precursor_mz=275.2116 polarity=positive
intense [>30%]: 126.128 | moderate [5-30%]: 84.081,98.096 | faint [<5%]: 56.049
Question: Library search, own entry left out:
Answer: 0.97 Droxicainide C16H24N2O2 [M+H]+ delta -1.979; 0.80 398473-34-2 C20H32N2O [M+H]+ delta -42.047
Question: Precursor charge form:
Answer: [M+H]+
Question: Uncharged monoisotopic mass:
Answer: 274.2045
Question: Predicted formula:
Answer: C17H26N2O
Question: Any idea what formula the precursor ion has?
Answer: C17H27N2O+
Question: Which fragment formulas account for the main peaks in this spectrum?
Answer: 126.128 C8H16N+, 98.096 C6H12N+, 84.081 C5H10N+
Question: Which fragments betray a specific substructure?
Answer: 84.081 = tetrahydropyridinium (piperidine type)
Question: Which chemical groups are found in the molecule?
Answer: amide, tertiary amine, benzene ring, piperidine
Question: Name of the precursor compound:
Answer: Ropivacaine
Question: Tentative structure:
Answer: CCCN1CCCCC1C(=O)Nc1c(C)cccc1C
Question: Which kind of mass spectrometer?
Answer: Orbitrap ID-X
Question: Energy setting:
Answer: NCE 60
